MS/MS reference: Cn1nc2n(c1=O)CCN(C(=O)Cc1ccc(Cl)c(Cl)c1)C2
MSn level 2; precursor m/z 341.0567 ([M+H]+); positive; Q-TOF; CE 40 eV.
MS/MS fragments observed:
strong (>30%): 158.9771 [C7H5Cl2+] 155.0932 [C6H11N4O+] 112.0514 [C4H6N3O+]
medium (5-30%): 341.0577 [C14H15Cl2N4O2+]
weak (<5%): 185.1081 138.0675 126.0671 [C5H8N3O+]
CCS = 163.9
